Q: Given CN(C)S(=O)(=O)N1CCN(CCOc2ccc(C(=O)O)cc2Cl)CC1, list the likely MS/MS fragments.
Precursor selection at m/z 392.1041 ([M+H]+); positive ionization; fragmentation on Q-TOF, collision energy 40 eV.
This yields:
#m/z,intensity
111.092,100
82.066,70
283.085,57
281.069,32
97.077,30
112.100,28
99.092,25
83.073,22
84.069,19
98.084,16
85.089,13
254.058,13
240.042,10
83.061,8
242.059,6
228.043,5
CCS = 190.7
